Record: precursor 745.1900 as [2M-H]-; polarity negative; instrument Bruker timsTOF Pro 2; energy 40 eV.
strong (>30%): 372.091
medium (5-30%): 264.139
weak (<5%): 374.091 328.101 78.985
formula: C19H19NO5S
fragments: 372.091 C19H18NO5S-, 78.985 CH3O2S-
smiles: CS(=O)(=O)Cc1cccc(C(=O)N2Cc3ccccc3CC2C(=O)O)c1
